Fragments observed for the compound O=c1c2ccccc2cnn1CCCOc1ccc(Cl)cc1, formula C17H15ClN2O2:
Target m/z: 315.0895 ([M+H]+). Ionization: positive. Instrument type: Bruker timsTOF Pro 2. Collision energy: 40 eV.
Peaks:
104.050 3
130.029 2 C8H4NO+
132.045 18
147.056 4 C8H7N2O+
159.056 100 C9H7N2O+
187.087 17 C11H11N2O+
CCS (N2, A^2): 170.8
